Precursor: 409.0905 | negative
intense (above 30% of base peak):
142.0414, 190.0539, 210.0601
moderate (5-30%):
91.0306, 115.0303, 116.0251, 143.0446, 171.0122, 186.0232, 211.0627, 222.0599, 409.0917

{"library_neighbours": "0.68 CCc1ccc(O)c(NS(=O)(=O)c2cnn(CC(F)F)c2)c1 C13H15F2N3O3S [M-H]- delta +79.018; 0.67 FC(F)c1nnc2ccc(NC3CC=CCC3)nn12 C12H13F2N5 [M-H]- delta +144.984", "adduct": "[M-H]-", "formula": "C16H16F2N6O3S", "smiles": "COc1ccc(S(=O)(=O)N2CC(Nc3ccc4nnc(C(F)F)n4n3)C2)cc1", "instrument": "Bruker timsTOF Pro 2", "collision_energy": "stepped 20/40/60 eV", "ccs": "188.2"}
